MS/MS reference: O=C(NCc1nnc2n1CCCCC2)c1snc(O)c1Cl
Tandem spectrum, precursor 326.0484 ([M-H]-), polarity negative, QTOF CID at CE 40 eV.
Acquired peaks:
90.9415: 0.12 | 132.9393: 0.14 | 139.9687: 0.03
177.0234: 0.02 | 192.0599: 0.02 | 219.0709: 1.00
326.0488: 0.19
